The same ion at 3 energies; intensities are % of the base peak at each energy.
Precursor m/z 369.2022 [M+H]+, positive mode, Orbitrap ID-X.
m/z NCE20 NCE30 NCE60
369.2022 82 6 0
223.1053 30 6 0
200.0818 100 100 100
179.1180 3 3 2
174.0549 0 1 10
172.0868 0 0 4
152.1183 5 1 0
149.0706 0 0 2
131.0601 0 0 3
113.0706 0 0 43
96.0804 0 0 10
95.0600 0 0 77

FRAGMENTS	200.0818 C11H10N3O+; 113.0706 C5H9N2O+; 95.0600 C5H7N2+
FORMULA	C19H24N6O2
SMILES	Cc1cc(C)n(-c2ccc(C(=O)N3CCC(N4CCNC4=O)CC3)cn2)n1
